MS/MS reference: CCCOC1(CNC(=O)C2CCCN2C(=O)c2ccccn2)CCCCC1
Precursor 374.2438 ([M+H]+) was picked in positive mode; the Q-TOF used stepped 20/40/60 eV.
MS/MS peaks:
78.0347 286 C5H4N+
106.0293 248 C6H4NO+
175.0876 999 C10H11N2O+
203.0824 542 C11H11N2O2+
314.1871 131 C18H24N3O2+
Ion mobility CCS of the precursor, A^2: 194.2
